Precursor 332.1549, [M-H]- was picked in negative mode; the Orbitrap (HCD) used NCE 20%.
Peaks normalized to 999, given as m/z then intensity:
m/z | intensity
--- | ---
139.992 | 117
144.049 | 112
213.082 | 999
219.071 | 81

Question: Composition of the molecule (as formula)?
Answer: C16H23N5OS
Question: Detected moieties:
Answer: amide; thioether; benzene ring
Question: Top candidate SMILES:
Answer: Cc1ccc(CNn2cnnc2SCC(=O)NC(C)(C)C)cc1
